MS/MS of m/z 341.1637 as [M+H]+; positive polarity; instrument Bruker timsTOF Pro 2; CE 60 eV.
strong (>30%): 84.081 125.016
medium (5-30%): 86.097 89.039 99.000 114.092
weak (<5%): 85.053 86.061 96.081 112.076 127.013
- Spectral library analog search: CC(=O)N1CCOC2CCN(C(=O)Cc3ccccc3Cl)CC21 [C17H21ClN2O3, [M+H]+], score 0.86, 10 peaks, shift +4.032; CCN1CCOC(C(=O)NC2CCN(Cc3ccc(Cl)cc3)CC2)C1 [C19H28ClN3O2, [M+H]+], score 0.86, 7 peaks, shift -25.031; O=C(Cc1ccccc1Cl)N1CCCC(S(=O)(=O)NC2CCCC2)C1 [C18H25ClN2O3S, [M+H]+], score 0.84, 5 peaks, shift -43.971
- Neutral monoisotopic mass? 340.1554
- MolecularFormula: C17H25ClN2O3
- Annotate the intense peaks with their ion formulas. 125.016 C7H6Cl+; 114.092 C6H12NO+; 84.081 C5H10N+
- Double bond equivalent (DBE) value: 6
- Any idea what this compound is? N-[(3-chlorophenyl)methyl]-4-ethyl-N-(3-hydroxypropyl)morpholine-2-carboxamide
- Compound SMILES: CCN1CCOC(C(=O)N(CCCO)Cc2cccc(Cl)c2)C1
